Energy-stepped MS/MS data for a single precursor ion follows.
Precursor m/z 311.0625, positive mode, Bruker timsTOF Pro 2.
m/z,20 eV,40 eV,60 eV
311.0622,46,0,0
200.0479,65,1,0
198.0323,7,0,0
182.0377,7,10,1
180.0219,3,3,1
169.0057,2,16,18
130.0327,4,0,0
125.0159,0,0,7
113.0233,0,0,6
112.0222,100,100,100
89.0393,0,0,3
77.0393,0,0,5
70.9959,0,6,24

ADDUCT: [M+H]+
FORMULA: C14H15ClN2O2S
SMILES: Cc1ncc(CN(C)Cc2c(Cl)cccc2C(=O)O)s1
NAME: 3-chloro-2-({methyl[(2-methyl-1,3-thiazol-5-yl)methyl]amino}methyl)benzoic acid
